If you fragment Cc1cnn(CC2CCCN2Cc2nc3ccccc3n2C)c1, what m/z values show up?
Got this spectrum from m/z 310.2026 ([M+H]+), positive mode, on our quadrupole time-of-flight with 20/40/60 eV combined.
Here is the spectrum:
77.039 3 C6H5+
81.057 3 C5H7N+
84.081 7 C5H10N+
94.065 2 C6H8N+
96.081 100 C6H10N+
145.077 46 C9H9N2+
178.135 37 C10H16N3+
227.130 3
228.150 13 C14H18N3+
310.203 66 C18H24N5+
Ion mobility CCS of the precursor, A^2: 173.4
